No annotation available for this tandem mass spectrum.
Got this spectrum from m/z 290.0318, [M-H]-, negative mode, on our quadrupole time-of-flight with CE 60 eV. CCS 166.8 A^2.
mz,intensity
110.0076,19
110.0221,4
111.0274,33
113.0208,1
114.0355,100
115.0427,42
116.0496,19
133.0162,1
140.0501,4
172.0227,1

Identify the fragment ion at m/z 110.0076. C5H4NS-. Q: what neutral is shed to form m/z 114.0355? C6H8O2S2. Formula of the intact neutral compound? C14H13NO2S2. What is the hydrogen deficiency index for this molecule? 9. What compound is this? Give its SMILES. c1ccc(C#C)cc1NS(=O)(=O)c1ccc(CC)s1.
